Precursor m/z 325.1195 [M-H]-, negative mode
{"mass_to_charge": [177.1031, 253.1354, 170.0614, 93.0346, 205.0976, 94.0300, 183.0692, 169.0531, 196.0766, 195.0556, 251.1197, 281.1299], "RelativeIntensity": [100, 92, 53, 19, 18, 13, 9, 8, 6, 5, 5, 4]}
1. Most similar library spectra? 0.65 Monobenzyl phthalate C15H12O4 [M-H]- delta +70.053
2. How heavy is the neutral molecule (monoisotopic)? 326.1267
3. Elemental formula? C18H18N2O4
4. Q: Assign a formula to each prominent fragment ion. 253.1354 C16H17N2O-; 177.1031 C10H13N2O-; 170.0614 C11H8NO-
5. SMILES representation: O=C(O)C1CCCCN1C(=O)c1cc(Oc2ccccc2)ccn1
6. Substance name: 1-(4-phenoxypyridine-2-carbonyl)piperidine-2-carboxylic acid
7. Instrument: Bruker timsTOF Pro 2
8. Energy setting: 40 eV
9. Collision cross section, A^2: 175.8
